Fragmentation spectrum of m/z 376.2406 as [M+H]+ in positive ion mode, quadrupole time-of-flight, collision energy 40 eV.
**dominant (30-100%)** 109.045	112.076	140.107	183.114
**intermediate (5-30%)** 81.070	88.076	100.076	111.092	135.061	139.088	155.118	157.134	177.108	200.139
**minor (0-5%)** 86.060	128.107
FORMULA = C21H30FN3O2
NAME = 1-[cyclopentyl(3-fluorophenyl)methyl]-3-{[1-(morpholin-4-yl)cyclopropyl]methyl}urea
SMILES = O=C(NCC1(N2CCOCC2)CC1)NC(c1cccc(F)c1)C1CCCC1
